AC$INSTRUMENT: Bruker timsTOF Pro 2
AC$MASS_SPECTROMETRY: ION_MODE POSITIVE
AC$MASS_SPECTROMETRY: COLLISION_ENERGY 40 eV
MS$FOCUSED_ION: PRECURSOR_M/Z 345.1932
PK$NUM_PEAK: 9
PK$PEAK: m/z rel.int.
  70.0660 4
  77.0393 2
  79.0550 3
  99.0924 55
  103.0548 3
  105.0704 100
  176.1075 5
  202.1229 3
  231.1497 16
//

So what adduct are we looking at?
[M+H]+
State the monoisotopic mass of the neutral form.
344.1848
Which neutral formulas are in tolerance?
C15H25FN4O4 (-0.2 ppm), C9H26FN8O3P (+2.8 ppm), C18H24N4O3 (+3.1 ppm), C12H25N8O2P (+6.1 ppm); 41 CHNOPSFCl formulas within 10 ppm
What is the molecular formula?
C18H24N4O3
Fragment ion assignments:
231.1497 C14H19N2O+; 176.1075 C11H14NO+; 105.0704 C8H9+; 99.0924 C5H11N2+; 70.0660 C4H8N+
Which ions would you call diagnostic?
77.0393 = phenyl
Functional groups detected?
amide; methoxy; tertiary amine; benzene ring; piperazine
What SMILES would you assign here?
c1(COC)noc(CN2CCN(C(=O)C(C)c3ccccc3)CC2)n1
